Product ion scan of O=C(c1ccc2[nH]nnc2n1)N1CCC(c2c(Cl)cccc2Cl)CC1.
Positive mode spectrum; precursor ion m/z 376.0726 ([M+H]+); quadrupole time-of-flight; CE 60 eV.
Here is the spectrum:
119.035 1.000; 119.024 0.488; 64.018 0.105; 143.086 0.077; 91.054 0.068; 91.031 0.067; 142.078 0.056; 158.978 0.040; 91.027 0.038; 128.062 0.038; 150.025 0.034; 93.045 0.031; 115.055 0.028; 149.014 0.026; 188.107 0.025; 117.071 0.024; 147.032 0.021
